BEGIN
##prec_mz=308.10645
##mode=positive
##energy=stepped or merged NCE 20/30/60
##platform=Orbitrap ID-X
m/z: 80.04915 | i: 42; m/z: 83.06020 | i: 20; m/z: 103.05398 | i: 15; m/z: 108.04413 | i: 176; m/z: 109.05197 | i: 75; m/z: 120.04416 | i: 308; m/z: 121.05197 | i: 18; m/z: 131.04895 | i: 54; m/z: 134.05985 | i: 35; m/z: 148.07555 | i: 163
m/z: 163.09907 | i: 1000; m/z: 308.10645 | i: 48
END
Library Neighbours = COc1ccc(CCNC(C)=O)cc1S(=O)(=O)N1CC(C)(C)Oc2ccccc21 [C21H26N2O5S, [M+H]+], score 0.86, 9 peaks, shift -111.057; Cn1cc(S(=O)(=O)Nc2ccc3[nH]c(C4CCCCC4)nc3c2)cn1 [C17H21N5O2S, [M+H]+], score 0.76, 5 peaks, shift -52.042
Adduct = [M+H]+
Formula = C14H17N3O3S
Smiles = C1(CC)CN(S(=O)(=O)c2cn(C)cn2)c2ccccc2O1
Name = 2-ethyl-4-[(1-methyl-1H-imidazol-4-yl)sulfonyl]-3,4-dihydro-2H-1,4-benzoxazine
